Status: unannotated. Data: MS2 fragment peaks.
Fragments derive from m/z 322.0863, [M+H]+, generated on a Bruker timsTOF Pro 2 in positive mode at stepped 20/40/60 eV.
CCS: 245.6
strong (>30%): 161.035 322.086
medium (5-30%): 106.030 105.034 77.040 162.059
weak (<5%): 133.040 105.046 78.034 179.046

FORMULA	C14H15N3O4S
SMILES	O=C(c1cc(-c2ccco2)[nH]n1)N1CC2CCS(=O)(=O)C2C1
